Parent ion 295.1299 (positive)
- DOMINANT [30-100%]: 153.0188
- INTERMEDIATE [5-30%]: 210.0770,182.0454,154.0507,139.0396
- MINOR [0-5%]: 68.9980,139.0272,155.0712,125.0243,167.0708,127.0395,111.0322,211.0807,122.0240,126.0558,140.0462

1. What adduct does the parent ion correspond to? [M+H]+
2. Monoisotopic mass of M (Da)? 294.1216
3. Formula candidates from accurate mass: C14H18N2O5 (+3.6 ppm), C12H15FN6O2 (-4.9 ppm), C14H27ClS2 (-5.6 ppm), C9H19ClN6O3 (+6.5 ppm); 32 CHNOPSFCl formulas within 10 ppm
4. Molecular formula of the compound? C14H18N2O5
5. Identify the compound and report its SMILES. CCC1C(=O)NCCCN1C(=O)c1cc(=O)c(OC)co1
6. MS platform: Bruker timsTOF Pro 2
7. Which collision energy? 40 eV
